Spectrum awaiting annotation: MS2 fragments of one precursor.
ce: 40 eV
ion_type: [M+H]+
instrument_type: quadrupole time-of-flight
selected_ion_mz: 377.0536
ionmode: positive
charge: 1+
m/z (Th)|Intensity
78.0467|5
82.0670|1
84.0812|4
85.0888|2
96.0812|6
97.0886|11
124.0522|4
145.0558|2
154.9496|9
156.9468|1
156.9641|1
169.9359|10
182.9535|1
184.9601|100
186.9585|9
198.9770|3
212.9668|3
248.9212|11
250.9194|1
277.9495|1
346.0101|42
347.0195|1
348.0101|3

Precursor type [M+H]+; M(neutral) = 377.0536 - 1.0073 = 376.0463 Da.
The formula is C14H21BrN2O3S (+1.9 ppm, RDBE 5).
Working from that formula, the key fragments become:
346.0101 C13H17BrNO3S+, loss of methylamine (CH5N)
248.9212 C7H6BrO3S+, loss of C7H16N2
184.9601 C7H6BrO+, loss of C7H16N2O2S
169.9359 C6H3BrO+, loss of C8H19N2O2S
154.9496 C6H4Br+, loss of C8H18N2O3S
97.0886 C6H11N+, loss of C8H11BrNO3S
96.0812 C6H10N+, loss of C8H12BrNO3S
Bond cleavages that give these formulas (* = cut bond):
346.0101 *CC1CCN(S(=O)(=O)c2cc(OC)ccc2Br)CC1
248.9212 *S(=O)(=O)c1cc(OC)ccc1Br
184.9601 *c1cc(OC)ccc1Br
169.9359 *Oc1ccc(Br)c(*)c1
What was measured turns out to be CNCC1CCN(S(=O)(=O)c2cc(OC)ccc2Br)CC1, i.e. C14H21BrN2O3S.
